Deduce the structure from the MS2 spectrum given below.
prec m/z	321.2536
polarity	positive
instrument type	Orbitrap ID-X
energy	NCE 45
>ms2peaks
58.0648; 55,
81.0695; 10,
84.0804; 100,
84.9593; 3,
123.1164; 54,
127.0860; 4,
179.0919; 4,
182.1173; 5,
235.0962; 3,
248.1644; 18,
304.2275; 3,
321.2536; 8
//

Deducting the [M+H]+ adduct from the precursor gives 321.2536 - 1.0073 = 320.2463 Da.
Mass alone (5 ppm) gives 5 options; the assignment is C19H32N2O2, error -0.2 ppm, RDBE 5.
Which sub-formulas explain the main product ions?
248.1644 C15H22NO2+, loss of C4H11N
182.1173 C10H16NO2+, loss of C9H17N
127.0860 C6H11N2O+, loss of C13H22O
123.1164 C9H15+, loss of C10H18N2O2
84.0804 C5H10N+, loss of C14H23NO2; tetrahydropyridinium (piperidine type)
81.0695 C6H9+, loss of C13H24N2O2
58.0648 C3H8N+, loss of C16H25NO2
Our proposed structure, CC1(C)CC(NC(=O)C2CC3CCCC(C2)C3=O)CC(C)(C)N1, matches the formula C19H32N2O2.
